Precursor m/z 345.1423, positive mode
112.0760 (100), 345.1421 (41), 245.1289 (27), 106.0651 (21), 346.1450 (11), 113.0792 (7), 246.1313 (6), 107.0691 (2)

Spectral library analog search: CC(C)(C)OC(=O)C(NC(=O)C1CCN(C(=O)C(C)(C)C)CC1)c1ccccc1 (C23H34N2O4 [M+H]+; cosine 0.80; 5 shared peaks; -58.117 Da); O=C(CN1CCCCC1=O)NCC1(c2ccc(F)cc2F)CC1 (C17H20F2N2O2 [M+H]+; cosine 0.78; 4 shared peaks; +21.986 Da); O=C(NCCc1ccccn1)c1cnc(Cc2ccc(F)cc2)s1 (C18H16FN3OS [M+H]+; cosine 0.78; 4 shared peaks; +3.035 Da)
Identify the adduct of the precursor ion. [M+H]+
Identify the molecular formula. C16H19F3N2O3
Peak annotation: 245.1289 C14H17N2O2+; 112.0760 C6H10NO+; 106.0651 C7H8N+
What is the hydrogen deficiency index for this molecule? 7
Give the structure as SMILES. CN1C(=O)CCCC1C(=O)Nc1ccc(COCC(F)(F)F)cc1
What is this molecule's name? 1-methyl-6-oxo-N-{4-[(2,2,2-trifluoroethoxy)methyl]phenyl}piperidine-2-carboxamide
Instrument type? Bruker timsTOF Pro 2
Collision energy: 20 eV
Collision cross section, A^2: 189.4
